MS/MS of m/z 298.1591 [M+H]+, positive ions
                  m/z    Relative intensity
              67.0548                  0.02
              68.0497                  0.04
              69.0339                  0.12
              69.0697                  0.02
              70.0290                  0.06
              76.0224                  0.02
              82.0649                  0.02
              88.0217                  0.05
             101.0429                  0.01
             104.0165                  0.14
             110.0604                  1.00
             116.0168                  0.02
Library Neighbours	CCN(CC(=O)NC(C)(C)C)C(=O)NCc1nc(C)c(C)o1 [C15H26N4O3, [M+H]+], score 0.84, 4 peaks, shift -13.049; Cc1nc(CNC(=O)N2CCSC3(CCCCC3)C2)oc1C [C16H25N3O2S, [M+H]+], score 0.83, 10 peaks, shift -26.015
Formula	C14H23N3O2S
Name	N-[(4,5-dimethyl-1,3-oxazol-2-yl)methyl]-2-(propan-2-yl)thiomorpholine-4-carboxamide
Smiles	Cc1nc(CNC(=O)N2CCSC(C(C)C)C2)oc1C
Instrument	Bruker timsTOF Pro 2
Collision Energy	60 eV
Ccs	173.8
